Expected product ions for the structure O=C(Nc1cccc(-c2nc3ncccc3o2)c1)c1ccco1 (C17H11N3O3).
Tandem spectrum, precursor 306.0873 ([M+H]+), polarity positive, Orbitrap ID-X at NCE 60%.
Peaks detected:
# Peak m/z|I|label
56.049|7|
94.029|23|C5H4NO+
95.013|93|C5H3O2+
112.039|10|C5H6NO2+
184.063|57|
185.071|11|
195.055|23|C12H7N2O+
210.066|7|C12H8N3O+
211.074|30|C12H9N3O+
213.066|30|
238.061|100|C13H8N3O2+
306.087|42|C17H12N3O3+
